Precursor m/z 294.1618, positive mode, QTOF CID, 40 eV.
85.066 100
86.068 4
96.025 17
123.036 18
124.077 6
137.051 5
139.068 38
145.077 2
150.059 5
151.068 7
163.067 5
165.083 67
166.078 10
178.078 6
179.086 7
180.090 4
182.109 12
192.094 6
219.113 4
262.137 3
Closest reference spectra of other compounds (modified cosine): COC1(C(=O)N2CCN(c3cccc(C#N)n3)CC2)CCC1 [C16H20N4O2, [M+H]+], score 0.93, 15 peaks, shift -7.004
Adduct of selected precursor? [M+H]+
Neutral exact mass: 293.1540
Neutral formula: C15H20FN3O2
Label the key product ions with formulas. 165.083 C9H10FN2+, 139.068 C7H8FN2+, 123.036 C6H4FN2+, 96.025 C5H3FN+, 85.066 C5H9O+
Index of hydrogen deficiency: 7
SMILES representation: COC1(C(=O)N2CCN(c3cccc(F)n3)CC2)CCC1
